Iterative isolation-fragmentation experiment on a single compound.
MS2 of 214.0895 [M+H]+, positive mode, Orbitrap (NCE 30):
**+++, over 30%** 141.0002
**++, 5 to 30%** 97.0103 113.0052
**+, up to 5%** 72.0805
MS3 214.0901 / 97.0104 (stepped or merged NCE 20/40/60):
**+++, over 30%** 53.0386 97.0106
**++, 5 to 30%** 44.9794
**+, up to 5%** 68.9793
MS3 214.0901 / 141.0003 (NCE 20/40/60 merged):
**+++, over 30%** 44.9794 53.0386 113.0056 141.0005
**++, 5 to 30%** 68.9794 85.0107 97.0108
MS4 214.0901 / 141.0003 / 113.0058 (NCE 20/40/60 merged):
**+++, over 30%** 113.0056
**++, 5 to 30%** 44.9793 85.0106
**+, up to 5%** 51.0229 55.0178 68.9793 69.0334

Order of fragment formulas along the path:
C10H16NO2S+, minus C5H11NO2 gives C5H5S+
C10H16NO2S+, minus C4H11N gives C6H5O2S+, minus CO gives C5H5OS+
1. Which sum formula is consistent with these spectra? C10H15NO2S
2. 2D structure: CCN(CC)Cc1ccc(C(=O)O)s1
